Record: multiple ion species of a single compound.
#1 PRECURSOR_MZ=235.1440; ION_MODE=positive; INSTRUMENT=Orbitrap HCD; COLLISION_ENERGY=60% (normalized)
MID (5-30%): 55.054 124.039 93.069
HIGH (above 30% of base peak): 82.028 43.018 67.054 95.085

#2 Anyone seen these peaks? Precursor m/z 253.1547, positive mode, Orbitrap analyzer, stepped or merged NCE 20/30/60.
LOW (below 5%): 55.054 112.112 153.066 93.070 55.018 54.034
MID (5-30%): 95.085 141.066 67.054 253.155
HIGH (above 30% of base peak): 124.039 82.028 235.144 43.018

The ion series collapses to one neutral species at 252.1473 from 235.1440 as [M+H-H2O]+, 252.1474 from 253.1547 as [M+H]+.
Formula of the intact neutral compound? C13H20N2O3. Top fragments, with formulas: from the [M+H-H2O]+ precursor, 95.085 C7H11+, 82.028 C4H4NO+, 67.054 C5H7+, 55.054 C4H7+, 43.018 C2H3O+. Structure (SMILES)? Cc1noc(C)c1C(=O)NCC1(CO)CCCC1.
